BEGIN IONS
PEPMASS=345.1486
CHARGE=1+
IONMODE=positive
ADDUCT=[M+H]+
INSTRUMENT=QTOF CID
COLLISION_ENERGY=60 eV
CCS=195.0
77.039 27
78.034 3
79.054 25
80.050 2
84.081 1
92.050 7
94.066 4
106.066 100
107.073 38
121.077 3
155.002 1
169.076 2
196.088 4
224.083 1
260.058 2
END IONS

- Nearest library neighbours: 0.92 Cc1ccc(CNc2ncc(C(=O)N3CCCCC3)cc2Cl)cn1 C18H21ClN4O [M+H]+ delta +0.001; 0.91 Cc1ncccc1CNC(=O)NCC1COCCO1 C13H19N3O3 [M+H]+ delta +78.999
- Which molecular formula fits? C18H21ClN4O
- Formula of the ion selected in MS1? C18H22ClN4O+
- Functional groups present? amide, pyridine, piperidine, aryl chloride
- Annotation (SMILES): Cc1cncc(CNc2ncc(C(=O)N3CCCCC3)cc2Cl)c1
- Known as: 3-chloro-N-[(5-methylpyridin-3-yl)methyl]-5-(piperidine-1-carbonyl)pyridin-2-amine
